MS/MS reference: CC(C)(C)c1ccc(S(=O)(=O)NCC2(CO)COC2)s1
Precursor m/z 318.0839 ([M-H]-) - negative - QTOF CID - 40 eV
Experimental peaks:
strong (30-100%): 139.059 [C8H11S-] 218.032 [C8H12NO2S2-]
medium (5-30%): 77.965 [NO2S-] 203.021 [C8H11O2S2-] 318.084 [C13H20NO4S2-]
weak (0-5%): 286.057 [C12H16NO3S2-] 288.074 [C12H18NO3S2-]
Ion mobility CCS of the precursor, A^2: 178.0
